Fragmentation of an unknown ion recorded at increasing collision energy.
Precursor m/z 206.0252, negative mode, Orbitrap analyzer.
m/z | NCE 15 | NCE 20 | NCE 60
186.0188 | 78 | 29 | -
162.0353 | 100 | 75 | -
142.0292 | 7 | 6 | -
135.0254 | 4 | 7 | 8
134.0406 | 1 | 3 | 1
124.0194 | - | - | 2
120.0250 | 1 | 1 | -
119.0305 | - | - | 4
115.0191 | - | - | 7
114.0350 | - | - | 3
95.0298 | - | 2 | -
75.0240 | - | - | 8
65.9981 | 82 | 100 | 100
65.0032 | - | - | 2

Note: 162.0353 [C9H5FNO-] is the top peak at low CE, replaced by 65.9981 [C3NO-] once the energy is high.
ADDUCT: [M-H]-
FORMULA: C10H6FNO3
SMILES: O=C(O)c1cnoc1-c1ccccc1F
